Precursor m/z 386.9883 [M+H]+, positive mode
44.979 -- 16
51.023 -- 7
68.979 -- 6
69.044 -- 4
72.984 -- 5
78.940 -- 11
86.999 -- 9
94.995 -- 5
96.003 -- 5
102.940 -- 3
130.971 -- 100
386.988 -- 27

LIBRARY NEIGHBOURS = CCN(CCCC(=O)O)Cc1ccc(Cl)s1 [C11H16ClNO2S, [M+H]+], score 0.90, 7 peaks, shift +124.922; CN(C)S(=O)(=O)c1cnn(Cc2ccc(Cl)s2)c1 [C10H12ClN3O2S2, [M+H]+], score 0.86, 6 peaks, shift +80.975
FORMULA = C16H13Cl3N2OS
SMILES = Clc1ccc(C(Cn2ccnc2)OCc2ccsc2Cl)c(Cl)c1
NAME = Tioconazole
INSTRUMENT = Orbitrap ID-X, MSn scans merged into one pseudo-MS2
COLLISION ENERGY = stepped or merged NCE 20/40/45/60
